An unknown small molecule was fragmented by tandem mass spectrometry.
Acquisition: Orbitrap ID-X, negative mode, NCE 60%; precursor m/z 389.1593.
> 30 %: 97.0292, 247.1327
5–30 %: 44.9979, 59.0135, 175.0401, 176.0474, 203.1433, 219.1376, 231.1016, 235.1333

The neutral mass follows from [M-H]- as 389.1593 + 1.0073 = 390.1666 Da.
Formula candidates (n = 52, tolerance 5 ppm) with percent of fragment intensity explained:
C22H27FO3S +0.2 ppm, 100%
C19H25F3O5 +3.0 ppm, 100%
C21H26O7 -3.3 ppm, 100%
Result: C21H26O7 (-3.3 ppm, RDBE 9). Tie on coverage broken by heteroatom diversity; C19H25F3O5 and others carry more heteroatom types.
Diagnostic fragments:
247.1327 C15H19O3-, loss of C6H6O4
235.1333 C14H19O3-, loss of C7H6O4
231.1016 C14H15O3-, loss of C7H10O4
219.1376 C14H19O2-, loss of C7H6O5
176.0474 C10H8O3-, loss of C11H17O4
97.0292 C5H5O2-, loss of C16H20O5
59.0135 C2H3O2-, loss of C19H22O5; acetate or sugar cross-ring ion
Substructure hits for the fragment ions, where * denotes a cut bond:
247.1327 *C1C=C2COC(=O)C2(O)C2(C)CCCC(C)(C)C12
97.0292 *C=CC=CC(=O)O
59.0135 *COC(*)=O
Classification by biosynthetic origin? Terpenoids / Sesquiterpenoids
Which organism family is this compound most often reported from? Trichocomaceae
Structure: O=C(O)C=CC=CC(=O)OC1C=C2COC(=O)C2(O)C2(C)CCCC(C)(C)C12 (C21H26O7).
Stereo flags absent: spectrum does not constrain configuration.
